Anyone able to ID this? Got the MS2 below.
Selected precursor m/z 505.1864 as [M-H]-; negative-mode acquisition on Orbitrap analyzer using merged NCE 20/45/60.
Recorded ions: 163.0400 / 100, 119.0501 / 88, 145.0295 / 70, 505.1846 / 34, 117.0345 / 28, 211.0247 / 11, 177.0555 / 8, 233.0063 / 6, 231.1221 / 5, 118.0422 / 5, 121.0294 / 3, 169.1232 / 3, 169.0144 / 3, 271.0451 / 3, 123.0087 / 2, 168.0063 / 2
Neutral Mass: 506.1941
Precursor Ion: C29H29O8-
Formula: C29H30O8
Rdbe: 15
Name: Lariciresinol p-coumarate
Smiles: COc1cc(CC2COC(c3ccc(O)c(OC)c3)C2COC(=O)C=Cc2ccc(O)cc2)ccc1O
